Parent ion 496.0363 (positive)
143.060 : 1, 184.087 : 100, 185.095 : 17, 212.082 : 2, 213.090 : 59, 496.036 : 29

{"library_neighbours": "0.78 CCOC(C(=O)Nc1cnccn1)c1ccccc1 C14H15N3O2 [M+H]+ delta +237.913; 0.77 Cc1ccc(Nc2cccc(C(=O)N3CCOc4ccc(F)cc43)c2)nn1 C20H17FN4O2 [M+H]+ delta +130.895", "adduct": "[M+H]+", "neutral_mass": "495.0299", "formula": "C16H10F9N3O3S", "smiles": "Cc1nnc2n1-c1ccccc1C(OS(=O)(=O)C(F)(F)C(F)(F)C(F)(F)C(F)(F)F)=CC2", "instrument": "Orbitrap ID-X", "collision_energy": "NCE 20/30/60 merged"}
